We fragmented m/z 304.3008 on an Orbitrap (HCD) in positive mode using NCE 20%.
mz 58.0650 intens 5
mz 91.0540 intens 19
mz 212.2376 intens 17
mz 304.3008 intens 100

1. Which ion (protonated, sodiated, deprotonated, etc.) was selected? [M]+
2. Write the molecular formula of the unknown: C21H38N+
3. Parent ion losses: C7H8 (toluene) to 212.2376
4. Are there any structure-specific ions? 91.0540 = benzyl/tropylium; 58.0650 = dimethyliminium
5. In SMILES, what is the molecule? CCCCCCCCCCCC[N+](C)(C)Cc1ccccc1
6. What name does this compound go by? Benzododecinium
